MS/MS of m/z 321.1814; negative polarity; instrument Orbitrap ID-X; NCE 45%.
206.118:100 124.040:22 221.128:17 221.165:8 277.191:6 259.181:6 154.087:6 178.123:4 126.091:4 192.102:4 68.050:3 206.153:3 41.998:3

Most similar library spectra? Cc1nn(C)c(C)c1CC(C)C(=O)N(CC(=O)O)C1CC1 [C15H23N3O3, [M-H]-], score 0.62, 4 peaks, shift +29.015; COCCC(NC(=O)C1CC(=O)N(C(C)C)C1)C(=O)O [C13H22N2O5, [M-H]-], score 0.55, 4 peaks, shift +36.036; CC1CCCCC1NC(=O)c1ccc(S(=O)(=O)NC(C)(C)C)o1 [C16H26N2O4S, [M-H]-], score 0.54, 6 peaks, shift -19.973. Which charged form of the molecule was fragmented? [M-H]-. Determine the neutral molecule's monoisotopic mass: 322.1893. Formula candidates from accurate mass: C12H27ClN6O2 (+0.9 ppm), C15H28F2N2OS (-1.1 ppm), C17H26N2O4 (-1.8 ppm), C17H32ClFS (-3.3 ppm), C16H29F2O2P (+4.2 ppm); 10 CHNOPSFCl formulas within 5 ppm. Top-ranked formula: C17H26N2O4. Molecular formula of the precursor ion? C17H25N2O4-. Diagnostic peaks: 41.998 = cyanate. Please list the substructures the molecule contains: carboxylic acid; lactam; piperazine; pyrrolidine. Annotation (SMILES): CCCC(C(=O)O)N1C(=O)C2CC3CCCCC3N2C(=O)C1C. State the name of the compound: Perindoprilat Lactam A.
